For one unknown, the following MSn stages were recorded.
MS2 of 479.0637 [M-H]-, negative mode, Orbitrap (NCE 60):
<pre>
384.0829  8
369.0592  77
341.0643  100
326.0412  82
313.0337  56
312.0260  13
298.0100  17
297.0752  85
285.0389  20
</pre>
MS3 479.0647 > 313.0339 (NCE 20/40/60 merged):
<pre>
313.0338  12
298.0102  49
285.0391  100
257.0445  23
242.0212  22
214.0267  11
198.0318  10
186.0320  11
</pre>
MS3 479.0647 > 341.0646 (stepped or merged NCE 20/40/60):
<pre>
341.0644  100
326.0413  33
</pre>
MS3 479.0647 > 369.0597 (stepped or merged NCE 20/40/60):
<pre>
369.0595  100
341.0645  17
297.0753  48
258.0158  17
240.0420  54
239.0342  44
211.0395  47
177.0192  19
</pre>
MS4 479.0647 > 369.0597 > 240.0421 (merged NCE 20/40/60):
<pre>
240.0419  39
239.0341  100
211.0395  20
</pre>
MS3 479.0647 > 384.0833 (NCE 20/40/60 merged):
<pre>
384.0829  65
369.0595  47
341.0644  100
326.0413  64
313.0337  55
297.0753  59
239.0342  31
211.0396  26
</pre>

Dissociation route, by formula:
C21H19O11S- -(C3H6O4S)-> C18H13O7-
C21H19O11S- -(C2H6O3S)-> C19H13O8- -(C5H5O4)-> C14H8O4-
C21H19O11S- -(CH3O3S)-> C20H16O8-
FORMULA: C21H20O11S
CLASS: Organoheterocyclic compounds > Benzopyrans > 1-benzopyrans
SMILES: c1cc2oc3c(OC)c4c(c(O)c3c(=O)c2c(OC)c1OS(=O)(=O)O)C1CCCC(C)(O4)O1
